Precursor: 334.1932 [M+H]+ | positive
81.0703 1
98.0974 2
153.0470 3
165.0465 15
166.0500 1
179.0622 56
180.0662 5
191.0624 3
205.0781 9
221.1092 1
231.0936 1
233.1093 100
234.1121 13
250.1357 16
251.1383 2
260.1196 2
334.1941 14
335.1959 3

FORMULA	C18H24FN3O2
PRECURSOR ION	C18H25FN3O2+
SMILES	CC(C)(C)C(=O)NCC1CCCN(c2nc3ccc(F)cc3o2)C1
INSTRUMENT	Bruker timsTOF Pro 2
COLLISION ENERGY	40 eV
CCS	179.8
